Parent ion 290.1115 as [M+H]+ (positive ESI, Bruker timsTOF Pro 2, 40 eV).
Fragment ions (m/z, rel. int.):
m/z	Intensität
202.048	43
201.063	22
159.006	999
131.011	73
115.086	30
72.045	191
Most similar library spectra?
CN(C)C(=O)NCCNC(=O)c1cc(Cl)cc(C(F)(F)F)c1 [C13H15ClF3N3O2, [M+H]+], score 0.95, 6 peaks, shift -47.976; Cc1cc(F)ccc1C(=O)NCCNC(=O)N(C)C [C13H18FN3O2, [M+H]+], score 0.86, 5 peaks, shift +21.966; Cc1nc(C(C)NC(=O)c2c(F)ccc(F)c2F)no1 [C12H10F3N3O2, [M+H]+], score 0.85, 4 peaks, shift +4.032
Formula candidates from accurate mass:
C14H18ClF2NO (-1.0 ppm), C12H14F3N3O2 (+1.4 ppm), C10H11N9O2 (+2.3 ppm), C9H15N5O6 (+6.9 ppm), C7H21ClN5O3P (-9.8 ppm); 28 CHNOPSFCl formulas within 10 ppm
Proposed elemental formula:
C12H14F3N3O2
For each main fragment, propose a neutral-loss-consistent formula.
202.048 C9H7F3NO+, 159.006 C7H2F3O+, 131.011 C6H2F3+, 115.086 C5H11N2O+, 72.045 C3H6NO+
Write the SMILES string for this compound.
CN(C)C(=O)NCCNC(=O)c1cc(F)c(F)cc1F
Name:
N-{2-[(dimethylcarbamoyl)amino]ethyl}-2,4,5-trifluorobenzamide
